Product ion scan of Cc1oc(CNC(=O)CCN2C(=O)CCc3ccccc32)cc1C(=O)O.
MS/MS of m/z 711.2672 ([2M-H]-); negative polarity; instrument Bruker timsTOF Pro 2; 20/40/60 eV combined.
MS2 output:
355.1302:999 146.0608:274 164.0719:66 122.0607:51 311.1399:39 217.0984:20
Ion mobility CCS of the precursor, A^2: 269.0
